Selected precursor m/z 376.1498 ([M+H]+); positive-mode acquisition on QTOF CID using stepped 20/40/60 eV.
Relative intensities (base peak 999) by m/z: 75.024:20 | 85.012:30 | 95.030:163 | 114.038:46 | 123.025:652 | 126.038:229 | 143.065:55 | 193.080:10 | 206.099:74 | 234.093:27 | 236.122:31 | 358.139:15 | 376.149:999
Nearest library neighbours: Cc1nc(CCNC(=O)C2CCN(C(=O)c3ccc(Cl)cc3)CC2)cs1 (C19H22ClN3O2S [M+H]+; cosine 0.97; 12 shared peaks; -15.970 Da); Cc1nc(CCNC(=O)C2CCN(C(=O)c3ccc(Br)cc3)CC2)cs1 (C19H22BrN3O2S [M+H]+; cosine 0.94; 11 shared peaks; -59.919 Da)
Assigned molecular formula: C19H22FN3O2S
Formula, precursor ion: C19H23FN3O2S+
Main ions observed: 95.030 C6H4F+
Write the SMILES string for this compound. Cc1nc(CCNC(=O)C2CCN(C(=O)c3ccc(F)cc3)CC2)cs1
Name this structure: 1-(4-fluorobenzoyl)-N-[2-(2-methyl-1,3-thiazol-4-yl)ethyl]piperidine-4-carboxamide
